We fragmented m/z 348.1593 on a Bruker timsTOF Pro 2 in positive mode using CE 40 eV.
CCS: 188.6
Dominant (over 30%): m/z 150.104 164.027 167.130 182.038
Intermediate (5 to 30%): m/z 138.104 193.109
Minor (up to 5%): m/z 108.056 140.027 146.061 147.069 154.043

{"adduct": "[M+H]+", "neutral_mass": "347.1513", "precursor_ion": "C17H23ClN5O+", "fragments": "182.038 C9H9ClNO+, 167.130 C8H15N4+, 164.027 C9H7ClN+", "formula": "C17H22ClN5O", "rdbe": "9", "groups": "amide, aniline nitrogen, benzene ring, aryl chloride", "smiles": "c1cc(NCC)c(C(=O)NCCc2nnc3n2CCCC3)cc1Cl"}
